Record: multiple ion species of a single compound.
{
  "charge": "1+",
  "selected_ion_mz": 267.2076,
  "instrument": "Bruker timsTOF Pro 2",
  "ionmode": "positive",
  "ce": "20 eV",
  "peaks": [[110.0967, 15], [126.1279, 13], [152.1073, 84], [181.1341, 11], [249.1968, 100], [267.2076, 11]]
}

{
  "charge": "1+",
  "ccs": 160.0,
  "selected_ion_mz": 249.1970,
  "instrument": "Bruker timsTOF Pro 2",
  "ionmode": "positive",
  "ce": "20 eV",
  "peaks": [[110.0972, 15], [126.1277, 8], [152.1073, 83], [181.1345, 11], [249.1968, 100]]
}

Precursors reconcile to 266.2003 from 267.2076 as [M+H]+; 266.2003 from 249.1970 as [M+H-H2O]+.
Formula: C15H26N2O2
Fragments: from the [M+H-H2O]+ precursor, 181.1345 C10H17N2O+, 152.1073 C9H14NO+, 126.1277 C8H16N+, 110.0972 C7H12N+
Smiles: O=C(NCCC1(O)CCC1)N1CCCC(C2CC2)C1
